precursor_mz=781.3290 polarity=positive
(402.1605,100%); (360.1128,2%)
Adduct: [2M+Na]+
Formula: C22H22FN3O2
Instrument: Bruker timsTOF Pro 2
Collision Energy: 60 eV
Ccs: 290.7
